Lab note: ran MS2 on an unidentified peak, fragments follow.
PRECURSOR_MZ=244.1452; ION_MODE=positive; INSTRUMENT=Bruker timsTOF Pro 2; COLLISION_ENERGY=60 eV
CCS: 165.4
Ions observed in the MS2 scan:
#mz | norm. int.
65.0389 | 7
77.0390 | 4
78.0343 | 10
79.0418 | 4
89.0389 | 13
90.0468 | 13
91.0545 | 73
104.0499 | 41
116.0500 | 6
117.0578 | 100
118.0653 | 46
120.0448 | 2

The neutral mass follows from [M+H]+ as 244.1452 - 1.0073 = 243.1379 Da.
Entry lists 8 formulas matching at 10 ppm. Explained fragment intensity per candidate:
C11H18FN3O2 -1.6 ppm, 35%
C14H17N3O +3.1 ppm, 100%
C7H14FN9 +9.5 ppm, 99%
Preferred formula C14H17N3O -- +3.1 ppm, RDBE 8, strongest fragment support.
Fragment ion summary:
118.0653 C8H8N+, loss of C6H10N2O
117.0578 C8H7N+, loss of C6H11N2O
116.0500 C8H6N+, loss of C6H12N2O
104.0499 C7H6N+, loss of C7H12N2O
90.0468 C7H6+, loss of C7H12N3O
89.0389 C7H5+, loss of C7H13N3O
79.0418 C5H5N+, loss of C9H13N2O
78.0343 C5H4N+, loss of C9H14N2O
Likely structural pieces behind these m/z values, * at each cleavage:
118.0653 *C1(c2cccnc2)CC1
117.0578 *C1(c2cccnc2)CC1
116.0500 *C1(c2cccnc2)CC1
79.0418 *c1cccnc1
These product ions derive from CC(C)(C)c1noc(C2(c3cccnc3)CC2)n1, molecular formula C14H17N3O.
